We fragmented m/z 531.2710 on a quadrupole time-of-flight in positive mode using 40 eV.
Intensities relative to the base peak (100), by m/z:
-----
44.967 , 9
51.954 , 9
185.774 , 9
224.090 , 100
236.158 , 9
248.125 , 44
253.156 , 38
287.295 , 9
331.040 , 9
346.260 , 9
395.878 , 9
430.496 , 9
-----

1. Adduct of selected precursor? [2M+H]+
2. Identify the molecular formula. C14H19NO4
3. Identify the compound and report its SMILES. c1c(NC(=O)COC(C)C)c(C)cc(C)c1C(=O)O
4. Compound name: 2,4-dimethyl-5-[2-(propan-2-yloxy)acetamido]benzoic acid
